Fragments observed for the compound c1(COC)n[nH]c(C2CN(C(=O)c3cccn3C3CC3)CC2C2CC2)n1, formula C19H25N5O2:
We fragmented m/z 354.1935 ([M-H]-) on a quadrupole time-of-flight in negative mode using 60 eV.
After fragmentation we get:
strong (>30%): 106.0667 116.0507 132.0825 138.0675 146.0722 148.0872 160.0765 161.0963 162.1029 189.1143 190.1218 221.1438
medium (5-30%): 91.0308 94.0415 95.0502 108.0558 160.0878 191.1308 192.1138
Collision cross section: 198.1
